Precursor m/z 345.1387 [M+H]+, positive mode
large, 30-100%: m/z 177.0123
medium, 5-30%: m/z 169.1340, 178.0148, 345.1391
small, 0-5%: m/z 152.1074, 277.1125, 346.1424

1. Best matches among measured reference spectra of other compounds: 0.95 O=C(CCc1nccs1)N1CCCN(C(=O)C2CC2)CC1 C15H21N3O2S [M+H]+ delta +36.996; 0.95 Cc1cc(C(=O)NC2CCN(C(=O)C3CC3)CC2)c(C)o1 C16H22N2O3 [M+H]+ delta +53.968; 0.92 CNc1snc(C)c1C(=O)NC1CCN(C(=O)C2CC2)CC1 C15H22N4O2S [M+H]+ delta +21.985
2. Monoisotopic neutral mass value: 344.1307
3. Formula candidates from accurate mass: C17H20N4O2S (+2.1 ppm), C11H23Cl2FN6O (+5.8 ppm), C10H21FN4O8 (-8.5 ppm); 74 CHNOPSFCl formulas within 10 ppm
4. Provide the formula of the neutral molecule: C17H20N4O2S
5. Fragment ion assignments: 277.1125 C13H17N4OS+, 177.0123 C8H5N2OS+, 169.1340 C9H17N2O+
6. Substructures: amide, piperidine, thiophene, pyrazole
7. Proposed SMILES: O=C(NC1CCN(C(=O)C2CC2)CC1)c1c[nH]nc1-c1ccsc1
8. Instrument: Bruker timsTOF Pro 2
9. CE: 20 eV
10. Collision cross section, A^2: 180.4
